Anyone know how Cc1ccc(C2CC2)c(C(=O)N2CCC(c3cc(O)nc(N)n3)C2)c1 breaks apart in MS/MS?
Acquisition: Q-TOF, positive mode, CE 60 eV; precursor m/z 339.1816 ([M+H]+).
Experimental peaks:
- 91.055 : 100 [C7H7+]
- 103.055 : 4 [C8H7+]
- 105.070 : 6 [C8H9+]
- 115.055 : 46 [C9H7+]
- 116.062 : 77 [C9H8+]
- 127.055 : 4 [C10H7+]
- 128.062 : 10 [C10H8+]
- 129.070 : 29 [C10H9+]
- 131.086 : 51 [C10H11+]
- 144.057 : 2 [C8H6N3+]
- 159.081 : 4 [C11H11O+]
Ion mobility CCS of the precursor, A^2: 178.4
